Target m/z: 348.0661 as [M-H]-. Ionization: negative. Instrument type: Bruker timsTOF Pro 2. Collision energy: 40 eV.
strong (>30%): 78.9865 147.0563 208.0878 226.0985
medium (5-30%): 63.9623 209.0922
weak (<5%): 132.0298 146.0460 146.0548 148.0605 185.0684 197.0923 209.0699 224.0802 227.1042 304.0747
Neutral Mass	349.0732
Precursor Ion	C15H14N3O5S-
Formula	C15H15N3O5S
Smiles	Cc1ccc(NS(C)(=O)=O)c(NC(=O)c2cccc(C(=O)O)n2)c1
Name	6-[(2-methanesulfonamido-5-methylphenyl)carbamoyl]pyridine-2-carboxylic acid
